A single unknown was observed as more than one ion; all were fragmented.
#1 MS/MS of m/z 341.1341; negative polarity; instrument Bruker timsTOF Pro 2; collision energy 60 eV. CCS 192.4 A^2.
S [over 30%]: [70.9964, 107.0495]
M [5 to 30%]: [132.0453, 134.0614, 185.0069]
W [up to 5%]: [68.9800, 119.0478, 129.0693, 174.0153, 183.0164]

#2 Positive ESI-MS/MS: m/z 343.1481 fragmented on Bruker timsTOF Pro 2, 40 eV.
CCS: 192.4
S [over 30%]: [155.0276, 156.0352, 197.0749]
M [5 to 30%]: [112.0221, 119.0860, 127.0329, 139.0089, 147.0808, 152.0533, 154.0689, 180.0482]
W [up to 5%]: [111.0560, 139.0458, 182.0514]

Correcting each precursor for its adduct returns 342.1414 from 341.1341 as [M-H]-, 342.1408 from 343.1481 as [M+H]+.
{"formula": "C19H22N2O2S", "fragments": "from the [M+H]+ precursor, 197.0749 C9H13N2OS+; 156.0352 C6H8N2OS+; 155.0276 C6H7N2OS+; 127.0329 C5H7N2S+; 112.0221 C5H6NS+", "smiles": "Cc1cccc2c1OCCC2NC(=O)c1sc(CC2CC2)nc1C", "name": "2-(cyclopropylmethyl)-4-methyl-N-[(4R)-8-methyl-3,4-dihydro-2H-1-benzopyran-4-yl]-1,3-thiazole-5-carboxamide"}
